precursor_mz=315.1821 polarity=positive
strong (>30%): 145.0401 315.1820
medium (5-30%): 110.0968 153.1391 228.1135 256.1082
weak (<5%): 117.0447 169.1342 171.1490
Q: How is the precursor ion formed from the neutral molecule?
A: [M+H]+
Q: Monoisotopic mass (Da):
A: 314.1743
Q: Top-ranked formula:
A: C17H22N4O2
Q: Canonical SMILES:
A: CCCNC(=O)C1CCN(C(=O)c2cccc3[nH]ncc23)CC1
Q: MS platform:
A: Bruker timsTOF Pro 2
Q: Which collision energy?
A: 20 eV
Q: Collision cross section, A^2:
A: 178.7
